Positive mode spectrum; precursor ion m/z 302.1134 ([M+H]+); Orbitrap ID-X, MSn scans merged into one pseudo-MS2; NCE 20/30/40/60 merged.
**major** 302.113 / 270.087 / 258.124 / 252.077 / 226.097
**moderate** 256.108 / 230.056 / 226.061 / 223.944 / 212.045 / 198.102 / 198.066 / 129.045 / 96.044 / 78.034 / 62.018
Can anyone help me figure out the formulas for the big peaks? 270.087 C14H12N3O3+, 258.124 C14H16N3O2+, 256.108 C14H14N3O2+, 252.077 C14H10N3O2+, 226.097 C13H12N3O+, 226.061 C12H8N3O2+, 212.045 C11H6N3O2+, 198.066 C11H8N3O+
Neutral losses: CH4O (methanol) to 270.087; CO2 (carbon dioxide) to 258.124; CH2O2 (formic acid (or H2O + CO)) to 256.108
Proposed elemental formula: C15H15N3O4
How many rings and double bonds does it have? 10
Structure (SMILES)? COCCCn1c(C(=O)O)cc2c(=O)n3ccccc3nc21
